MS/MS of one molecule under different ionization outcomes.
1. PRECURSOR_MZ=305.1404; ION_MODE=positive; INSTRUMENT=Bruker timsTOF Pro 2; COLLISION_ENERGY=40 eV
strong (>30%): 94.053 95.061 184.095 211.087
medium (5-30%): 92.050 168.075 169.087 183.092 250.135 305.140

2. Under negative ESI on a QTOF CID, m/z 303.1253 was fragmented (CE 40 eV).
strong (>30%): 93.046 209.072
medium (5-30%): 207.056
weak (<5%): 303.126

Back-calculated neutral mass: 304.1331 from 305.1404 as [M+H]+, 304.1326 from 303.1253 as [M-H]-.
Formula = C18H16N4O
Fragments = from the [M-H]- precursor, 209.072 C13H9N2O-, 207.056 C13H7N2O-, 93.046 C5H5N2-
Smiles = Cc1cc(C(=O)Nc2ccc(Cc3ccncc3)cc2)cnn1
